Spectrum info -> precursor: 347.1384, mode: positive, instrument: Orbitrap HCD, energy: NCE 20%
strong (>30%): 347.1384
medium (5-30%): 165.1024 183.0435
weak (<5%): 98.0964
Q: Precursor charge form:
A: [M+H]+
Q: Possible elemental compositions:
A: C17H22F3O2P (+0.5 ppm), C16H19ClN6O (+0.7 ppm), C12H28FN2O2PS2 (-0.8 ppm), C21H18N2O3 (-1.8 ppm); 39 CHNOPSFCl formulas within 5 ppm
Q: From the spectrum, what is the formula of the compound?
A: C16H19ClN6O
Q: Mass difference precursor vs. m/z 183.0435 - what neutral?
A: C9H12N2O
Q: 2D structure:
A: CC1CCN(C(=O)CC#N)CC1N(C)c1nc(Cl)nc2[nH]ccc12
